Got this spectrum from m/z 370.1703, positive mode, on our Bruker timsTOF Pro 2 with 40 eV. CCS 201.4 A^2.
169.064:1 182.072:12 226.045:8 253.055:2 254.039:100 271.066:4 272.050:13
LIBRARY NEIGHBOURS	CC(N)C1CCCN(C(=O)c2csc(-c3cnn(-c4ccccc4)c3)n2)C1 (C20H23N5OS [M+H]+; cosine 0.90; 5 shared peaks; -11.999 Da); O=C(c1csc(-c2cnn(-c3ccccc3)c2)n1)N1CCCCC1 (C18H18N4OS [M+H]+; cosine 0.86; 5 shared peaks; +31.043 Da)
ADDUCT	[M+H]+
FORMULA	C19H23N5OS
SMILES	CCC(N)(CC)CNC(=O)c1csc(-c2cnn(-c3ccccc3)c2)n1
